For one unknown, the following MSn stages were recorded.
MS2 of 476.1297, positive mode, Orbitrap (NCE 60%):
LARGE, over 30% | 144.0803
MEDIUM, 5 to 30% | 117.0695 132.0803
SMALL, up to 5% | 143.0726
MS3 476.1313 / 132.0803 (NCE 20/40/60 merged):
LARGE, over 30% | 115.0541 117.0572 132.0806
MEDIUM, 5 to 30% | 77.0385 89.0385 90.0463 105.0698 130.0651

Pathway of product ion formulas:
C22H26N3O5S2+, minus C13H16N2O5S2 gives C9H10N+
{"adduct": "[M+H]+", "formula": "C22H25N3O5S2", "smiles": "CC(=O)Nc1ccc(S(=O)(=O)C2CS(=O)(=O)CC2NCCc2c[nH]c3ccccc23)cc1"}
